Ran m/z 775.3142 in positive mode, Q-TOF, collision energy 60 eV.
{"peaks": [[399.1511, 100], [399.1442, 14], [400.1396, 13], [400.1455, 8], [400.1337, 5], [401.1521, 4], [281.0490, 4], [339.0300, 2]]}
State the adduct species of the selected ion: [2M+Na]+
Molecular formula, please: C17H23F3N2O4
